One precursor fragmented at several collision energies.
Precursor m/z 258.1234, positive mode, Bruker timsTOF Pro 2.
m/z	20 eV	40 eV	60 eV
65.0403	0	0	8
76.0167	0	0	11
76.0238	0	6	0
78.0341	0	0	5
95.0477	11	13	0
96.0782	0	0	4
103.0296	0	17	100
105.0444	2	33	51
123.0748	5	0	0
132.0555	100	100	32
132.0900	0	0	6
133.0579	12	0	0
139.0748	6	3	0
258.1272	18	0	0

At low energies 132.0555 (C7H6N3+) dominates the spectrum; 103.0296 (C6H3N2+) does so at high energies.
{"adduct": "[M+H-H2O]+", "fragments": "132.0555 C7H6N3+, 105.0444 C6H5N2+, 103.0296 C6H3N2+, 76.0167 C5H2N+", "formula": "C14H17N3O3", "smiles": "N#Cc1ccnc(NCC(C(=O)O)C2CCOCC2)c1"}
